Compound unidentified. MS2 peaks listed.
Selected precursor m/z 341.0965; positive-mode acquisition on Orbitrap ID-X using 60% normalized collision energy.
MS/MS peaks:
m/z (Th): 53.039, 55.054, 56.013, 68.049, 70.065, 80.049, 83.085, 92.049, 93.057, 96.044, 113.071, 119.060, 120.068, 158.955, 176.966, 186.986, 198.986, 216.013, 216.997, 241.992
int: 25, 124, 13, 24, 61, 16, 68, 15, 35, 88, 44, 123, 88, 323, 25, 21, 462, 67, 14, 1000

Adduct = [M+H]+
Precursor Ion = C14H22BrN4O+
Formula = C14H21BrN4O
Rdbe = 6
Groups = urea; pyrazole; aryl bromide
Smiles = O=C(NC1CCCCC1)N1CC(Cn2cc(Br)cn2)C1
